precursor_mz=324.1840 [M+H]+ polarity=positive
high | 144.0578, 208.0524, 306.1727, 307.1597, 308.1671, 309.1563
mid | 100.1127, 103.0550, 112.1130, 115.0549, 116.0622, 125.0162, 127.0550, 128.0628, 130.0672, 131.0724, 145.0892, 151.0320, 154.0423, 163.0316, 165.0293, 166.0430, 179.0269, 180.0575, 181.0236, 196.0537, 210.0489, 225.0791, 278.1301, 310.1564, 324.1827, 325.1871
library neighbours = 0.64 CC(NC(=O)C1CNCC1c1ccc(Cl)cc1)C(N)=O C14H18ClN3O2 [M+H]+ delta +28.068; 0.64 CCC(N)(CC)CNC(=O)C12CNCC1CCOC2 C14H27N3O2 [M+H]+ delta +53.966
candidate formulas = C14H29NO5S (+0.2 ppm), C17H26ClN3O (+0.9 ppm), C10H23ClFN9 (+5.6 ppm), C10H22F5N5O (+7.0 ppm), C10H25N7O3S (+8.6 ppm); 23 CHNOPSFCl formulas within 10 ppm
formula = C17H26ClN3O
neutral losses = H3N (ammonia) to 307.1597, H2O (water) to 306.1727
smiles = CCC(N)(CC)CNC(=O)C1CNCC1c1ccc(Cl)cc1
instrument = Bruker timsTOF Pro 2
collision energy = stepped 20/40/60 eV
ccs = 184.2
